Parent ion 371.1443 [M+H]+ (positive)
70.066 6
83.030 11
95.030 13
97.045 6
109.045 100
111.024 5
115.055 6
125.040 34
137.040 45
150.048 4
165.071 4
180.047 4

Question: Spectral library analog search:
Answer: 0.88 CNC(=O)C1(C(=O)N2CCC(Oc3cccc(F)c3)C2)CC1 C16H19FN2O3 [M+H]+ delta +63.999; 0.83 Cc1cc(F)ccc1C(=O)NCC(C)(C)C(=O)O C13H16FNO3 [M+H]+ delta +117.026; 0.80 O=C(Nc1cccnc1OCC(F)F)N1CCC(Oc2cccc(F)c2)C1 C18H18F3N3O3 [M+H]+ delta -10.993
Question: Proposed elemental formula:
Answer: C17H23FN2O4S
Question: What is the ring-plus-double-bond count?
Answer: 7
Question: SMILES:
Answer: CS(=O)(=O)CC1(CNC(=O)N2CCC(Oc3cccc(F)c3)C2)CC1
Question: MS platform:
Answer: Bruker timsTOF Pro 2
Question: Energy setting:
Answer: 60 eV
Question: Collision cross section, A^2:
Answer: 186.9
